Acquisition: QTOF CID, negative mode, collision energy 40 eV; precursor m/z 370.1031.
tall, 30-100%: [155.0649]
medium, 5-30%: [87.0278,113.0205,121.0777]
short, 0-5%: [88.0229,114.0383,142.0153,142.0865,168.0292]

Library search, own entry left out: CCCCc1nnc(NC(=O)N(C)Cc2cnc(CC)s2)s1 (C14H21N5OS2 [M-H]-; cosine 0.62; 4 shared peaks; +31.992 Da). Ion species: [M+HCOO]-. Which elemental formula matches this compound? C15H17F2N3OS. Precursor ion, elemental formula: C16H18F2N3O3S-. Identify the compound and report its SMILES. c1(CNC(=O)NC(C)c2csc(CC)n2)cc(F)cc(F)c1.
